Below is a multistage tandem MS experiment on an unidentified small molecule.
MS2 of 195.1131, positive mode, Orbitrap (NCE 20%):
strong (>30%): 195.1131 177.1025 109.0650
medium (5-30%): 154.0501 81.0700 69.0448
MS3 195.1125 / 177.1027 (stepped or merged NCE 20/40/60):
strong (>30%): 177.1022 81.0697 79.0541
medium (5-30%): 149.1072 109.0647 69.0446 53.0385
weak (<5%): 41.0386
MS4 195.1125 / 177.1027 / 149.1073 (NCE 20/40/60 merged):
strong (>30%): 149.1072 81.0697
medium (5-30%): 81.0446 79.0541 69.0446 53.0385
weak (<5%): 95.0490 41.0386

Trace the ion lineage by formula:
C10H15N2O2+, minus H2O gives C10H13N2O+, minus CO gives C9H13N2+
Adduct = [M+H]+
Formula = C10H14N2O2
Smiles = O=C(O)C1CCCCC1n1cccn1
